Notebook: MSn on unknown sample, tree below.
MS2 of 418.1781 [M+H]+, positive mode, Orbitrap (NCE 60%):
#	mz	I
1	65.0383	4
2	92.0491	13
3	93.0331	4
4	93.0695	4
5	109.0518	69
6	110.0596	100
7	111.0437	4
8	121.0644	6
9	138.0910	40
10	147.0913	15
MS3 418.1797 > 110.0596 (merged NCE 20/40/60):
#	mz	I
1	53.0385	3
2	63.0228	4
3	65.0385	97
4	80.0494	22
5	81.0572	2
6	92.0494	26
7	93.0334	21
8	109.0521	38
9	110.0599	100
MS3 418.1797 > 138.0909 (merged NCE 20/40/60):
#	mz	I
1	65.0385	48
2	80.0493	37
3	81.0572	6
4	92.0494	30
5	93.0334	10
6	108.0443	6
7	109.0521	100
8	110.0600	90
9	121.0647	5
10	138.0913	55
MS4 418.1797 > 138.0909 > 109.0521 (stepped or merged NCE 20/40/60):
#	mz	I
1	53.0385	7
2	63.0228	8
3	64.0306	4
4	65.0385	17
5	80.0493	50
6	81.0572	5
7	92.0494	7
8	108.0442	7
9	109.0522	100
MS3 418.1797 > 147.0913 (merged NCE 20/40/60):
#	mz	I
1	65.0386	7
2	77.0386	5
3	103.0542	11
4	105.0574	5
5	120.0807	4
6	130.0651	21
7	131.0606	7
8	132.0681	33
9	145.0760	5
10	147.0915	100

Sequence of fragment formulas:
C21H28N3O4S+ -(C15H20N2O3S)-> C6H8NO+
C21H28N3O4S+ -(C13H16N2O3S)-> C8H12NO+ -(C2H5)-> C6H7NO+
C21H28N3O4S+ -(C12H17NO4S)-> C9H11N2+
formula: C21H27N3O4S
smiles: CCCS(=O)(=O)N1CCCc2cc(NC(=O)Nc3ccccc3OCC)ccc21
